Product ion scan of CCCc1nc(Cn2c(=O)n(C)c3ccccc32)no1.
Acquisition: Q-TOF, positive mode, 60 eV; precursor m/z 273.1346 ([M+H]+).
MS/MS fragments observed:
91.042  9, 91.055  8, 92.050  100
118.054  51 C7H6N2+, 132.069  8 C8H8N2+, 133.076  90 C8H9N2+
148.064  12 C8H8N2O+, 161.072  15 C9H9N2O+
